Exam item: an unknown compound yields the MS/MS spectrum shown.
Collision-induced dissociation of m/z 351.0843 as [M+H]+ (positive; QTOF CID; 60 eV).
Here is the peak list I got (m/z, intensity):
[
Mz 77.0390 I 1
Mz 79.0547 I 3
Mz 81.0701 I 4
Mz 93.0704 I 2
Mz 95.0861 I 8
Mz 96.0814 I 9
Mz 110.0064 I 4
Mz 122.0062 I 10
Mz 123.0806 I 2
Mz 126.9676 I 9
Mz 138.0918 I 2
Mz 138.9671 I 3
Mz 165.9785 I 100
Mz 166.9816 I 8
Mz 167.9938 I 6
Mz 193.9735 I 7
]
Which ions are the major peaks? 193.9735 C8H4NOS2+, 167.9938 C7H6NS2+, 165.9785 C7H4NS2+, 96.0814 C6H10N+, 95.0861 C7H11+, 81.0701 C6H9+
Neutral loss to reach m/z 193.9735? C8H15NO2
Q: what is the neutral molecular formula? C16H18N2O3S2
Functional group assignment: carboxylic acid, amide, piperidine, thiophene, thiazole
Canonical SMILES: c1(C(=O)N2CCCC(CCC(=O)O)C2)cnc(-c2ccsc2)s1
